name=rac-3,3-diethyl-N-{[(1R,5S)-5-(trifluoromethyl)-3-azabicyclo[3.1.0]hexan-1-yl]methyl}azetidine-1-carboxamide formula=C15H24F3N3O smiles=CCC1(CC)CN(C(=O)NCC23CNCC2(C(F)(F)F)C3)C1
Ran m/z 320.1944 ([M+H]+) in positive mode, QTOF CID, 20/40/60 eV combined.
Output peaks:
(94.0655 | 3) (97.1014 | 3) (114.1281 | 31) (140.1075 | 10) (144.0625 | 4) (157.1347 | 11) (164.0689 | 20) (207.0747 | 28) (320.1949 | 100)
